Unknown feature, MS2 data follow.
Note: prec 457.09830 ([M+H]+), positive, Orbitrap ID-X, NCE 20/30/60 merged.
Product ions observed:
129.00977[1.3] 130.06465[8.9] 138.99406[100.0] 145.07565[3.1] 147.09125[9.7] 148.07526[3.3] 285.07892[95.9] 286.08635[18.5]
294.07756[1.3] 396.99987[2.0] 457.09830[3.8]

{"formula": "C23H21ClN2O4S", "smiles": "N(C(=O)c1ccccc1Cl)c1ccc2c(c1)CCCN2S(=O)(=O)c1ccc(OC)cc1"}
